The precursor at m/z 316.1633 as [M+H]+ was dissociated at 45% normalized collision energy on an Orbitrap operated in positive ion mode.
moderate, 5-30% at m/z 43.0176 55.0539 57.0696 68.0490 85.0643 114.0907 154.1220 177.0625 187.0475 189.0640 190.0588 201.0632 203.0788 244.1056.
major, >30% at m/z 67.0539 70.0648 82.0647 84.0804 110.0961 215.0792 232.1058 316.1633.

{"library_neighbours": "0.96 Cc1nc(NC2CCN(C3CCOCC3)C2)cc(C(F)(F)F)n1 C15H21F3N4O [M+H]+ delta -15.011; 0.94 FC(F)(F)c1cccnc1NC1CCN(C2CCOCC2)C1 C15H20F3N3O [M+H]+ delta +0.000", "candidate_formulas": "C15H20F3N3O (+0.6 ppm), C10H18FN9O2 (-2.3 ppm), C11H27FN3O2PS (+4.6 ppm); 16 CHNOPSFCl formulas within 5 ppm", "formula": "C15H20F3N3O", "fragments": "215.0792 C10H10F3N2+; 110.0961 C7H12N+; 84.0804 C5H10N+; 82.0647 C5H8N+; 70.0648 C4H8N+", "groups": "tertiary amine; pyridine; pyrrolidine; trifluoromethyl", "smiles": "FC(F)(F)c1ccnc(NC2CCN(C3CCOCC3)C2)c1"}
